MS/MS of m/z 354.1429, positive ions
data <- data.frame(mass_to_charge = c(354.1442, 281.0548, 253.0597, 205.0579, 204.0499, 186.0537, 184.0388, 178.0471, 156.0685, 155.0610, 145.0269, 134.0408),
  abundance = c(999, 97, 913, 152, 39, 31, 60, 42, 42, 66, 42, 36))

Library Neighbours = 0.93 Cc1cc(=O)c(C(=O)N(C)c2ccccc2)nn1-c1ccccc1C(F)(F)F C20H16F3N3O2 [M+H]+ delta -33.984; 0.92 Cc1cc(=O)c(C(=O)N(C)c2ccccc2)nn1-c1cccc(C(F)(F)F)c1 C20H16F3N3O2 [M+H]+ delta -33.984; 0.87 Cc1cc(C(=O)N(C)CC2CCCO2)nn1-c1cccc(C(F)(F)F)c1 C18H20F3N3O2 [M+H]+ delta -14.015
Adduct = [M+H]+
Formula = C17H18F3N3O2
Fragments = 281.0548 C13H8F3N2O2+, 253.0597 C12H8F3N2O+, 156.0685 C10H8N2+
Smiles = CCN(CC)C(=O)c1nn(-c2ccccc2C(F)(F)F)c(C)cc1=O
Instrument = Bruker timsTOF Pro 2
Collision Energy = 20/40/60 eV combined
Ccs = 170.3
